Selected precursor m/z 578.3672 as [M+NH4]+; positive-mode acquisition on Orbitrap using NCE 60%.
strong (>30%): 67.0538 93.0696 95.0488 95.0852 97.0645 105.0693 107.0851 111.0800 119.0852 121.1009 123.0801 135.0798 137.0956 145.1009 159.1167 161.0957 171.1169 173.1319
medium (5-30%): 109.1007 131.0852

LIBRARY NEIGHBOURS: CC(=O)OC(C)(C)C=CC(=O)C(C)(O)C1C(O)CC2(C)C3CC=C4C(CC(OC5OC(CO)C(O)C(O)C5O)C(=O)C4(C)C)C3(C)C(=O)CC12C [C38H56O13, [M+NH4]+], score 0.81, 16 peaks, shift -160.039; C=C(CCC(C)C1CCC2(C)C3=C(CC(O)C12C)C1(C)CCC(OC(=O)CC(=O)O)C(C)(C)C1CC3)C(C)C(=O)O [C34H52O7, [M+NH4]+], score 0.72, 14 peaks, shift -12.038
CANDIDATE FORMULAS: C24H43F3N10S (-2.0 ppm), C22H46F2N6O8 (-2.0 ppm), C32H48O8 (-2.8 ppm), C26H54Cl2N2O6 (-4.5 ppm); 112 CHNOPSFCl formulas within 5 ppm
FORMULA: C32H48O8
CLASS: Lipids and lipid-like molecules > Steroids and steroid derivatives
NAME: CUCURBITACIN Q1
SMILES: C(=CC(=O)C(C)(O)C1C(O)CC2(C)C3CC=C4C(CC(O)C(O)C4(C)C)C3(C)C(=O)CC12C)C(C)(C)OC(C)=O
MAIN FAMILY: Elaeocarpaceae
